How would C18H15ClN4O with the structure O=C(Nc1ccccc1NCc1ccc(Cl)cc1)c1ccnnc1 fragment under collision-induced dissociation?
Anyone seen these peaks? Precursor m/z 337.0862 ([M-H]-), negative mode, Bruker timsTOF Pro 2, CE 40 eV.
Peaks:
# LARGE
133.041 [C7H5N2O-] / 132.034
# MEDIUM
257.049 [C14H10ClN2O-] / 184.074 / 183.067 [C10H7N4-] / 156.057 / 117.046 [C7H5N2-] / 79.031 [C4H3N2-]
